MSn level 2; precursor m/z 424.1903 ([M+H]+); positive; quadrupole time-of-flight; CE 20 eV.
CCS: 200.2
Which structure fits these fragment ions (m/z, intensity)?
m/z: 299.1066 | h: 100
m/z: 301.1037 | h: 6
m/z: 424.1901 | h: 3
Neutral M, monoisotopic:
423.1828
What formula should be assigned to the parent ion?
C20H30N3O5S+
Give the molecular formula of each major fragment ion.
299.1066 C13H19N2O4S+
Deduce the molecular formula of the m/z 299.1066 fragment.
C13H19N2O4S+
The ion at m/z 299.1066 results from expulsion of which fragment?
C7H11NO
Give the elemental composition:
C20H29N3O5S
Sum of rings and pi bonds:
8
Substructure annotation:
ester; methoxy; sulfonamide; urea; benzene ring; piperazine
Translate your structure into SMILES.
COC(=O)c1ccc(C)c(S(=O)(=O)N2CCN(C(=O)NC3CCCCC3)CC2)c1
Give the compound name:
methyl 3-{[4-(cyclohexylcarbamoyl)piperazin-1-yl]sulfonyl}-4-methylbenzoate
